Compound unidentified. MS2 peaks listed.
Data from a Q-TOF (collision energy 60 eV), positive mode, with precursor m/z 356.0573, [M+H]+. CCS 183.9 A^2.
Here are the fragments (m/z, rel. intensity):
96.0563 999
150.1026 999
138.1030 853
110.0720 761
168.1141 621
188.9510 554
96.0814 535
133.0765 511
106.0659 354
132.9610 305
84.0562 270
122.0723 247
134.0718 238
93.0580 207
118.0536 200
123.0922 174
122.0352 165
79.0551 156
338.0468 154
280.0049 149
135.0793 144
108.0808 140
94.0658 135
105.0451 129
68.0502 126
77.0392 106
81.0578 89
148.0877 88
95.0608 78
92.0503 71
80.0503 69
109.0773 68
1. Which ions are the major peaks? 188.9510 C7H3Cl2O2+; 168.1141 C8H14N3O+; 150.1026 C8H12N3+; 138.1030 C7H12N3+; 133.0765 C8H9N2+; 110.0720 C5H8N3+; 106.0659 C7H8N+; 96.0563 C4H6N3+
2. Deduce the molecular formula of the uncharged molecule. C15H15Cl2N3O3
3. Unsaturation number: 9
4. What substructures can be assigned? amide, phenol, benzene ring, pyrazole, aryl chloride
5. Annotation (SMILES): O=C(Nc1cc(C2CCOCC2)[nH]n1)c1c(O)cc(Cl)cc1Cl
